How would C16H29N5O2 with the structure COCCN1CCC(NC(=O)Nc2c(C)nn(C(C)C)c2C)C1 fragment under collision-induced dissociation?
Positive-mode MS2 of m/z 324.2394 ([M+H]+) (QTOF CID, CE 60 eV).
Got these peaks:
S above 30% of base peak | 139.0873 [C7H11N2O+]	138.0668 [C6H8N3O+]	128.1073 [C7H14NO+]	110.0716 [C5H8N3+]	96.0811 [C6H10N+]	95.0609 [C5H7N2+]	70.0655 [C4H8N+]
M 5-30% | 171.1132 [C8H15N2O2+]	164.1185 [C9H14N3+]	152.1184 [C8H14N3+]	126.0908 [C7H12NO+]	112.0879 [C5H10N3+]	111.0558 [C5H7N2O+]	94.0653 [C6H8N+]	88.0761 [C4H10NO+]	84.0816 [C5H10N+]	83.0604 [C4H7N2+]	81.0576 [C5H7N+]	80.0496 [C5H6N+]	79.0551 [C6H7+]
Collision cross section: 185.1
